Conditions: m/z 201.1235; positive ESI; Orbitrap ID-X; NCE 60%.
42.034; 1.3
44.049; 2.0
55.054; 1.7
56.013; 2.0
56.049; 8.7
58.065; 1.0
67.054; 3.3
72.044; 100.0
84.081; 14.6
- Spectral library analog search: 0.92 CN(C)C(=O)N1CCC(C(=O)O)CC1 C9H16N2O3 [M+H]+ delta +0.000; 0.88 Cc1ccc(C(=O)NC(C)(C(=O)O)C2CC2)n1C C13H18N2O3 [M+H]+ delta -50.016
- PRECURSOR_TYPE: [M+H]+
- Predicted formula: C9H16N2O3
- Which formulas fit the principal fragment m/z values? 84.081 C5H10N+; 72.044 C3H6NO+; 67.054 C5H7+; 56.049 C3H6N+
- Key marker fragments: 84.081 = tetrahydropyridinium (piperidine type)
- Ring/double-bond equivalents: 3
- Elucidated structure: CN(C)C(=O)N1CCCC(C(=O)O)C1
